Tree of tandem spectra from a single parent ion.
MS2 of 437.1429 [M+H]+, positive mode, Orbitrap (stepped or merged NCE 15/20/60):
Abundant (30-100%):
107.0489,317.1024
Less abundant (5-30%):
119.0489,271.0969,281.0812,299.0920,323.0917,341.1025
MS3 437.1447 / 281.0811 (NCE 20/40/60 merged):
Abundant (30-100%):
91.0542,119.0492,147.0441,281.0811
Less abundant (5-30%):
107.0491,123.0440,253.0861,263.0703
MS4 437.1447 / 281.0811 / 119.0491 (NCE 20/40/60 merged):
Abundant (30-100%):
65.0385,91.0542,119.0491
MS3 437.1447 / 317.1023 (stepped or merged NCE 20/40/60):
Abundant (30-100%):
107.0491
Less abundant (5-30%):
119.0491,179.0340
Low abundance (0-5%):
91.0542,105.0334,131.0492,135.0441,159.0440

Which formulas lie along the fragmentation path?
C21H25O10+, minus C4H12O6 gives C17H13O4+, minus C9H6O3 gives C8H7O+
C21H25O10+, minus C4H8O4 gives C17H17O6+
formula	C21H24O10
np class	Shikimates and Phenylpropanoids / Flavonoids
name	Coatlin A
smiles	O=C(c1ccc(O)c(C2OC(CO)C(O)C(O)C2O)c1O)C(O)Cc1ccc(O)cc1
reported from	Pterocarpus marsupium, Crotalaria trichotoma
